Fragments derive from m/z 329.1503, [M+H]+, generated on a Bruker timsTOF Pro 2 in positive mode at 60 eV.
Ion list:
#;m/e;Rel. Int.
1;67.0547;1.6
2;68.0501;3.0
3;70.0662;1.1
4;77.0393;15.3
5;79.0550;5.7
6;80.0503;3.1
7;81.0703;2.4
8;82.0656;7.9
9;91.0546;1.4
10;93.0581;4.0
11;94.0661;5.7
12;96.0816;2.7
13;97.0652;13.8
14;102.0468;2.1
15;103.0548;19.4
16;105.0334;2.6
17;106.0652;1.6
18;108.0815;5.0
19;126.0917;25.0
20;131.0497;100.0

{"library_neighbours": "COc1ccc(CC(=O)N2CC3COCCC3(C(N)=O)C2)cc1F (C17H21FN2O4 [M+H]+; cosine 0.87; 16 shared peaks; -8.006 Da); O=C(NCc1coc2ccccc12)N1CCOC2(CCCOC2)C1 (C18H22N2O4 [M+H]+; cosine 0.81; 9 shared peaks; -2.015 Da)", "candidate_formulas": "C18H20N2O4 (+2.2 ppm), C15H27ClF2OS (-2.7 ppm), C16H17FN6O (-5.4 ppm), C10H25ClN6O2S (-5.5 ppm); 50 CHNOPSFCl formulas within 10 ppm", "formula": "C18H20N2O4", "fragments": "131.0497 C9H7O+; 126.0917 C7H12NO+; 103.0548 C8H7+; 97.0652 C6H9O+; 94.0661 C6H8N+; 82.0656 C5H8N+; 79.0550 C6H7+; 77.0393 C6H5+", "diagnostic_ions": "77.0393 = phenyl", "groups": "amide, benzene ring, pyrrolidine, furan", "name": "(3aR,7aR)-2-[2-(1-benzofuran-2-yl)acetyl]-octahydropyrano[3,4-c]pyrrole-7a-carboxamide", "smiles": "NC(=O)C12CCOCC1CN(C(=O)Cc1cc3ccccc3o1)C2"}
